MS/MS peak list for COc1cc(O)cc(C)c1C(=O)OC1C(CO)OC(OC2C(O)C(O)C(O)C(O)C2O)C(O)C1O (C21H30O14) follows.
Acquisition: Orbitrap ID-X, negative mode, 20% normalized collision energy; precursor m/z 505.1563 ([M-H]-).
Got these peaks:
intense (over 30%) at m/z 181.050 [C9H9O4-].
moderate (5 to 30%) at m/z 179.056 [C6H11O6-] 323.098 [C12H19O10-] 341.107 [C12H21O11-] 505.157 [C21H29O14-].
faint (up to 5%) at m/z 137.060 [C8H9O2-].
